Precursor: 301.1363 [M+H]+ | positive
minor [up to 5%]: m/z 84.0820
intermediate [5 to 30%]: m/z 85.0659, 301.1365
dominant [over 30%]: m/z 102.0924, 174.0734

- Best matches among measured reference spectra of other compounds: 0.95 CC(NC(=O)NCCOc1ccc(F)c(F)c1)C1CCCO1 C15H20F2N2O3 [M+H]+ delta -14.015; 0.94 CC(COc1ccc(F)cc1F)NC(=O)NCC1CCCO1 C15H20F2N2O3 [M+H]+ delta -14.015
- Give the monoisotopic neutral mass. 300.1285
- Possible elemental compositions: C14H18F2N2O3 (+1.6 ppm), C12H15F3N6 (-6.7 ppm), C16H25ClOS (-8.1 ppm); 36 CHNOPSFCl formulas within 10 ppm
- Based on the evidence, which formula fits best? C14H18F2N2O3
- Give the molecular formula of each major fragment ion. 174.0734 C8H10F2NO+; 102.0924 C5H12NO+; 85.0659 C5H9O+
- Top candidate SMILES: O=C(NCCOc1ccc(F)cc1F)NCC1CCCO1
- MS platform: Bruker timsTOF Pro 2
- Collision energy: 20 eV
- Collision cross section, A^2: 165.5
